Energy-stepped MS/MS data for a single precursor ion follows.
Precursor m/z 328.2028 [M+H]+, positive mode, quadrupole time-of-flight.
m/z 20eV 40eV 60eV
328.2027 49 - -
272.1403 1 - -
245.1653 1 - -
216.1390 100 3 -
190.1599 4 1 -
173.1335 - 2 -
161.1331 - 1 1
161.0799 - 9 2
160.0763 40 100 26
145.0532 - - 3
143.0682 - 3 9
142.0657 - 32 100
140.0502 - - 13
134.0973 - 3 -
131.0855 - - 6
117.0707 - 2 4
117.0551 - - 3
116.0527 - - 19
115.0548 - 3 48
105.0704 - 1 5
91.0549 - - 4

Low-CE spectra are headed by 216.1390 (C14H18NO+); high-CE spectra are headed by 142.0657 (C10H8N+).
{"fragments": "216.1390 C14H18NO+; 160.0763 C10H10NO+; 142.0657 C10H8N+; 140.0502 C10H6N+; 115.0548 C9H7+", "formula": "C19H25N3O2", "smiles": "O=C(Nc1c(C)noc1C)N1CCc2ccc(C(C)(C)C)cc2C1", "name": "7-tert-butyl-N-(3,5-dimethyl-1,2-oxazol-4-yl)-1,2,3,4-tetrahydroisoquinoline-2-carboxamide"}
